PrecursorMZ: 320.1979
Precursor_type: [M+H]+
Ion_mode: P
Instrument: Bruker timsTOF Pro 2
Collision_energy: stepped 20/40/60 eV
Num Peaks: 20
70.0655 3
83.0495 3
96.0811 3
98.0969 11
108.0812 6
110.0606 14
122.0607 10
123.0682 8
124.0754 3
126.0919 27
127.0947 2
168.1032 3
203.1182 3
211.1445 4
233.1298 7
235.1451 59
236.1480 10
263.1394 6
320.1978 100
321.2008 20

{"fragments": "263.1394 C14H19N2O3+, 235.1451 C13H19N2O2+, 233.1298 C13H17N2O2+, 126.0919 C7H12NO+, 123.0682 C7H9NO+, 122.0607 C7H8NO+, 110.0606 C6H8NO+, 98.0969 C6H12N+", "formula": "C17H25N3O3", "groups": "amide, alcohol, methoxy, tertiary amine, pyridine, piperidine", "smiles": "COc1ccnc(CN2CCC(C(O)C(=O)NC3CC3)CC2)c1", "name": "N-cyclopropyl-2-hydroxy-2-{1-[(4-methoxypyridin-2-yl)methyl]piperidin-4-yl}acetamide"}
